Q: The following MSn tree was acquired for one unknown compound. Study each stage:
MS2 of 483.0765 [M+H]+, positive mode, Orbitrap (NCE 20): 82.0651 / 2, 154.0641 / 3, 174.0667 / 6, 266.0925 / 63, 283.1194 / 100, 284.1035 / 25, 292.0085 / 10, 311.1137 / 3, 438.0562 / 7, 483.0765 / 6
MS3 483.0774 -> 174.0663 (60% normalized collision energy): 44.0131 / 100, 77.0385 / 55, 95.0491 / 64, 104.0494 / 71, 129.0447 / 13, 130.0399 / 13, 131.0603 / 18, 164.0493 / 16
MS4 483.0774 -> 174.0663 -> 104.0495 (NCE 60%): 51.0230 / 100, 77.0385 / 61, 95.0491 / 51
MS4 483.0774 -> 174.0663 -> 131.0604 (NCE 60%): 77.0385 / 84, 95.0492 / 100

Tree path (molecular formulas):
C21H20BrN6O3+ -(C12H12BrN3O2)-> C9H8N3O+ -(C2H2N2O)-> C7H6N+
C21H20BrN6O3+ -(C12H12BrN3O2)-> C9H8N3O+ -(CHNO)-> C8H7N2+
What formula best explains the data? C21H19BrN6O3. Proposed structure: NC(=O)c1nn(CC(=O)N2C(C(=O)Nc3cccc(Br)n3)CC3CC32)c2ccccc12. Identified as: Complement factor D-IN-1.
